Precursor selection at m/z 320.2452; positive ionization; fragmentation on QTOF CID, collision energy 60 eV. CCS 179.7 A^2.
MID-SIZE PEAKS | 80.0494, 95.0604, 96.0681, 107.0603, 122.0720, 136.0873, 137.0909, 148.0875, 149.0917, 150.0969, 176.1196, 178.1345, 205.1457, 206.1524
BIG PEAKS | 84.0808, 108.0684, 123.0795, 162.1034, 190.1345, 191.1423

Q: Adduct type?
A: [M+H]+
Q: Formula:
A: C17H29N5O
Q: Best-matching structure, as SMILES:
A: C(N)(=O)C(NCc1cc(C)nc(N2CCCCC2)n1)C(C)(C)C
